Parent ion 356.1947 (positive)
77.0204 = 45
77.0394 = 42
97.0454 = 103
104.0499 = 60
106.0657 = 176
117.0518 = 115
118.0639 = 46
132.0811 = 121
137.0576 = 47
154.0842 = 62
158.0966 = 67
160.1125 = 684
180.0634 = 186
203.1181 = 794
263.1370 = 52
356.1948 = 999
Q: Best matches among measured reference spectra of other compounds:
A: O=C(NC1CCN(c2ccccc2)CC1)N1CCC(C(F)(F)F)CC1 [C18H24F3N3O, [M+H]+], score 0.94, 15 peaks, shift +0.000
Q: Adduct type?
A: [M+H]+
Q: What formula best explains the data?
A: C18H24F3N3O
Q: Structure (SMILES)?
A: O=C(NC1CCN(c2ccccc2)CC1)N1CCCC(C(F)(F)F)C1
Q: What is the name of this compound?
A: N-(1-phenylpiperidin-4-yl)-3-(trifluoromethyl)piperidine-1-carboxamide
Q: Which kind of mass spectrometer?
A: Bruker timsTOF Pro 2
Q: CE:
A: stepped 20/40/60 eV
Q: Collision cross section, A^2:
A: 179.8
